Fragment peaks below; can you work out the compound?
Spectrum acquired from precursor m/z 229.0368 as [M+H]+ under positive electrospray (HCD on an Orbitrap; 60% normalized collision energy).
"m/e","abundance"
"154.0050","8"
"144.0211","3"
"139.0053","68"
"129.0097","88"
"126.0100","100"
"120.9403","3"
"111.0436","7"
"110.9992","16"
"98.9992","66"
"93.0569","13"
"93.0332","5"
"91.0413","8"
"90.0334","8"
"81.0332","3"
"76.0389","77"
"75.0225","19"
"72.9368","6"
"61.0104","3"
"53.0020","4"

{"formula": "C9H9ClN2O3", "rdbe": "6", "smiles": "OC(=O)CNC(=O)Nc1cccc(Cl)c1"}
